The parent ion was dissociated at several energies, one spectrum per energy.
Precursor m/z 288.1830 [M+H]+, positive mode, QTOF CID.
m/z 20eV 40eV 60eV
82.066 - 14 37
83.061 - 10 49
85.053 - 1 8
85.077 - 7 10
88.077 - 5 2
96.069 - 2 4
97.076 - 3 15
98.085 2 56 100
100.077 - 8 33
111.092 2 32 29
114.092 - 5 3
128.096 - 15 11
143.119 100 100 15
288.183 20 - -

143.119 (C7H15N2O+) rules the low-energy spectrum, and 98.085 (C5H10N2+) rules the high-energy one.
Product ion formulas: 143.119 C7H15N2O+, 111.092 C6H11N2+, 100.077 C5H10NO+, 98.085 C5H10N2+, 97.076 C5H9N2+, 83.061 C4H7N2+, 82.066 C5H8N+
What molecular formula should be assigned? C15H21N5O
Assigned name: 2-(methoxymethyl)-1-[(1-phenyl-1H-1,2,4-triazol-5-yl)methyl]piperazine
Any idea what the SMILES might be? COCC1CNCCN1Cc1ncnn1-c1ccccc1
